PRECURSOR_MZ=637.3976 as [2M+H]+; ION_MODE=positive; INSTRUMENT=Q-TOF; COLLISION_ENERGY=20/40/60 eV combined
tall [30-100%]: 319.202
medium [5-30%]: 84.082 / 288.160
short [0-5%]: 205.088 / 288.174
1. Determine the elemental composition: C18H26N2O3
2. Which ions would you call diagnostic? 84.082 = tetrahydropyridinium (piperidine type)
3. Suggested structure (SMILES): CNC1CCCN(C(=O)CCc2ccc3c(c2)OCCCO3)C1
